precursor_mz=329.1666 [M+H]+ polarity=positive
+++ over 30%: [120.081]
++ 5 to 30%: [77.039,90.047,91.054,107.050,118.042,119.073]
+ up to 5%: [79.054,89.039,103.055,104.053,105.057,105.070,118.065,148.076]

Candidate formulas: C20H25O2P (+0.3 ppm), C19H21FN2O2 (+1.9 ppm), C14H22ClFN6 (+4.5 ppm), C17H29O2PS (-9.9 ppm); 43 CHNOPSFCl formulas within 10 ppm. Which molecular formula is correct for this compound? C19H21FN2O2. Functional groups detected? amide, tertiary amine, benzene ring, pyrrolidine, aryl fluoride. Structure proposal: CNC(=O)c1ccc(CN2CCC(Oc3ccc(F)cc3)C2)cc1. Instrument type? Bruker timsTOF Pro 2. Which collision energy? 60 eV. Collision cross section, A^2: 184.7.
